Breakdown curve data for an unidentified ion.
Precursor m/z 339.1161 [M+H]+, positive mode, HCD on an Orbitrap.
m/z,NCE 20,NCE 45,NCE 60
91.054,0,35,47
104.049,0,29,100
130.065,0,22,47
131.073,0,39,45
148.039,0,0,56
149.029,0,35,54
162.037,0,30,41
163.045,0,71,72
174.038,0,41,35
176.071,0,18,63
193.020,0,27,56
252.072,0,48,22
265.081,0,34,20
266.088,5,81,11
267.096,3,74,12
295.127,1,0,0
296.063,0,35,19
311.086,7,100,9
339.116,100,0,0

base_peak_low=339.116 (C19H19N2O2S+); base_peak_high=104.049 (C7H6N+)
Write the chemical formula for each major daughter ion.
311.086 C17H15N2O2S+; 296.063 C16H12N2O2S+; 267.096 C16H15N2S+; 266.088 C16H14N2S+; 265.081 C16H13N2S+; 252.072 C15H12N2S+; 176.071 C10H10NO2+; 174.038 C10H8NS+
What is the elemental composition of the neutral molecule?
C19H18N2O2S
Give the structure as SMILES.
CCOC(=O)c1ccc(N(C)c2csc(-c3ccccc3)n2)cc1
Identify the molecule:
Neuropathiazol
